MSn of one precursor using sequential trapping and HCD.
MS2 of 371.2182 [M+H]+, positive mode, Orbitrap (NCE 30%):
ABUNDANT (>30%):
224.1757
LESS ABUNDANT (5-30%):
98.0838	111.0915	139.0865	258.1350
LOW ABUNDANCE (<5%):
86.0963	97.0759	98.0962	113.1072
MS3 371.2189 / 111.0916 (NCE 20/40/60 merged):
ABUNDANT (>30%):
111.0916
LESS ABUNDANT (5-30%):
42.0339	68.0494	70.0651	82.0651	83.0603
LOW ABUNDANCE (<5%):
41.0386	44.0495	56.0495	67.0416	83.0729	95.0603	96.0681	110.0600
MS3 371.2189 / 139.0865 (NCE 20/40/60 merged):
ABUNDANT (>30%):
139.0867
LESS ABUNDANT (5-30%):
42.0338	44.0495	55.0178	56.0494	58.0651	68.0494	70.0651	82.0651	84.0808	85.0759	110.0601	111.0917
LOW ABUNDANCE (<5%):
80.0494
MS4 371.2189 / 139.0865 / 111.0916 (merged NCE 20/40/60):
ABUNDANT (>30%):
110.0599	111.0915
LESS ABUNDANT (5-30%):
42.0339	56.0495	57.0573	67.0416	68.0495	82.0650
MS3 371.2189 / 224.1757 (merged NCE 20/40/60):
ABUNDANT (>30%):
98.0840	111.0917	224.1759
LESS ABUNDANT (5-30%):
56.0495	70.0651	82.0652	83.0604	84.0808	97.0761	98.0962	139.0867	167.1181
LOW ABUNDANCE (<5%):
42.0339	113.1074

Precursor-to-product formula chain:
C19H27N6O2+, minus C13H16N4O2 gives C6H11N2+
C19H27N6O2+, minus C12H16N4O gives C7H11N2O+, minus CO gives C6H11N2+
C19H27N6O2+, minus C7H5N3O gives C12H22N3O+
Q: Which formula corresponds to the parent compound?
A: C19H26N6O2
Q: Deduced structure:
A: O=C(CN1CCN(Cc2nc(-c3ccccn3)no2)CC1)N1CCCCC1
